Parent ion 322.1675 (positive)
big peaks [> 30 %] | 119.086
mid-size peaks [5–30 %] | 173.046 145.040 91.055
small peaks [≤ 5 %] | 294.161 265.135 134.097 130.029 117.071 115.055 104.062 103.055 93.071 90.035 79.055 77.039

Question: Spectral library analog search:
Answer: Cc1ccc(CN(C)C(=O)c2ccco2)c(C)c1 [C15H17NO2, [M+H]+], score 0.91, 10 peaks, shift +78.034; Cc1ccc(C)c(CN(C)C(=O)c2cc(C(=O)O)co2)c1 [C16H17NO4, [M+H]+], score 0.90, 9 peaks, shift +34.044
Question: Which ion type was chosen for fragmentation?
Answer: [M+H]+
Question: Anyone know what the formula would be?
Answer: C18H19N5O
Question: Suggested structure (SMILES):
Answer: c1c(C)ccc(CN(C)C(=O)c2ccc(-c3nnn[nH]3)cc2)c1C
Question: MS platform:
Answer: Bruker timsTOF Pro 2
Question: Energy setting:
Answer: 20/40/60 eV combined
